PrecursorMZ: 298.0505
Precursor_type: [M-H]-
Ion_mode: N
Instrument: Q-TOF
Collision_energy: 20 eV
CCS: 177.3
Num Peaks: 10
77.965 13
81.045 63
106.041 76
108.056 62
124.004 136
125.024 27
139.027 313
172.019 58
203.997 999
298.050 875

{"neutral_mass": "299.0576", "precursor_ion": "C11H12N3O5S-", "fragments": "203.997 C6H6NO5S-, 172.019 C5H6N3O2S-, 108.056 C5H6N3-, 81.045 C4H5N2-", "formula": "C11H13N3O5S", "rdbe": "7", "groups": "ester; methoxy; sulfonamide; furan; pyrazole", "smiles": "COC(=O)c1ccc(S(=O)(=O)NCc2c[nH]nc2C)o1", "name": "methyl 5-{[(3-methyl-1H-pyrazol-4-yl)methyl]sulfamoyl}furan-2-carboxylate"}
